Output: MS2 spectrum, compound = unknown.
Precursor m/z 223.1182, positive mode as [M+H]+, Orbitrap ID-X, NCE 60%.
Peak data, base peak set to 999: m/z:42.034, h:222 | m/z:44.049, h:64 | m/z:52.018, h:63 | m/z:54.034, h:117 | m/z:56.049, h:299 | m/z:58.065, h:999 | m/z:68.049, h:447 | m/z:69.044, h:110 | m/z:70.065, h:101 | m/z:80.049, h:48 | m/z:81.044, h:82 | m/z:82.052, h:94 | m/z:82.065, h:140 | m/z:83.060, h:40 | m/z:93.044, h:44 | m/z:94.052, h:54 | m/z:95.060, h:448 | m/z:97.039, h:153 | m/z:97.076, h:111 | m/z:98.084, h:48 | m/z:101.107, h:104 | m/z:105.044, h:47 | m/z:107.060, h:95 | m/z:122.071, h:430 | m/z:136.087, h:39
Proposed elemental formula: C10H14N4O2. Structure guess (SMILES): CN1CCN(c2cnc(C(=O)O)cn2)CC1.
